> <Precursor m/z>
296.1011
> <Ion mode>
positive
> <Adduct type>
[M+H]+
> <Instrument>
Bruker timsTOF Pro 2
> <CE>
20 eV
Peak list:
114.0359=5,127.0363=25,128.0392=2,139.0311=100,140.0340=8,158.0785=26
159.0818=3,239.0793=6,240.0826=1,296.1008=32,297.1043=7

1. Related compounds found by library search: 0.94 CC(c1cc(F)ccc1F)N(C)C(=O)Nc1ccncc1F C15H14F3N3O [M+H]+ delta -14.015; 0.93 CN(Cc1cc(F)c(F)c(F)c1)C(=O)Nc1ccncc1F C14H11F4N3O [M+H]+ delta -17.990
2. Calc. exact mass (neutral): 295.0932
3. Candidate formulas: C11H22ClN3S2 (-1.8 ppm), C14H12F3N3O (+2.0 ppm), C12H17F3NO2P (-3.6 ppm), C14H15F2N3S (-5.6 ppm), C9H18F4NO3P (-7.5 ppm); 38 CHNOPSFCl formulas within 10 ppm
4. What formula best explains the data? C14H12F3N3O
5. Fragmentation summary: 139.0311 C6H4FN2O+
6. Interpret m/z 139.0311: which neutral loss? C8H9F2N
7. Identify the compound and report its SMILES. CN(Cc1ccc(F)c(F)c1)C(=O)Nc1ccncc1F
